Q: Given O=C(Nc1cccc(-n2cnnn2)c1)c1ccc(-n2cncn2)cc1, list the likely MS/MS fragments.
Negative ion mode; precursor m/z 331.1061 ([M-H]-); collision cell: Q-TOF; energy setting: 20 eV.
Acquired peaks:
117.045=2
144.057=10
158.036=52
276.090=30
303.101=100
331.107=43
CCS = 181.3
